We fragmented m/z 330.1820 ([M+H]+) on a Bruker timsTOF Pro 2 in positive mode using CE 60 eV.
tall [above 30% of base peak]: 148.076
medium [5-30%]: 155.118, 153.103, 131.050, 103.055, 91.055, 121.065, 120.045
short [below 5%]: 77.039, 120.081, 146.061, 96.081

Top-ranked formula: C18H23N3O3. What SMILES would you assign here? O=C(C1NCCOc2ccccc21)N1CCC2(CCNC2=O)CC1.
